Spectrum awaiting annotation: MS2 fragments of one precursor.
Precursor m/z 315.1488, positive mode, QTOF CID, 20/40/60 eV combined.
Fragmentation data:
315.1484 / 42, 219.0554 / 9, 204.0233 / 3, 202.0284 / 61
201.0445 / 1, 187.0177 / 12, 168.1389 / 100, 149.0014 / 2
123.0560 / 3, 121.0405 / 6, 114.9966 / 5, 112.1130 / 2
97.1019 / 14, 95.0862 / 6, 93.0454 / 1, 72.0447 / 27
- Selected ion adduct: [M+H]+
- Predicted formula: C13H22N4O3S
- Suggested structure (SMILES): CC1CCCC(NC(=O)CCn2cc(S(N)(=O)=O)cn2)C1
- Can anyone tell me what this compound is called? N-(3-methylcyclohexyl)-3-(4-sulfamoyl-1H-pyrazol-1-yl)propanamide
